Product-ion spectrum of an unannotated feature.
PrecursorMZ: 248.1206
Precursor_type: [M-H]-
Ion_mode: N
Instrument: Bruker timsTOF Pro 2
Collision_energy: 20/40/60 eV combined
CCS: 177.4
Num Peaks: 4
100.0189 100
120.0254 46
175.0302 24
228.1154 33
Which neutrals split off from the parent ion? FH (hydrogen fluoride) to 228.1154
Formula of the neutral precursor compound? C13H16FN3O
Output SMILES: CCC(C)NC(=O)CNc1ccc(C#N)cc1F
